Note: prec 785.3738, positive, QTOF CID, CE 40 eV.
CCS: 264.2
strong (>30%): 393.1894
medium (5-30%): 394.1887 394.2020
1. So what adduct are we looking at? [2M+H]+
2. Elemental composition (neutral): C18H20N10O
3. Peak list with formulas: 393.1894 C18H21N10O+
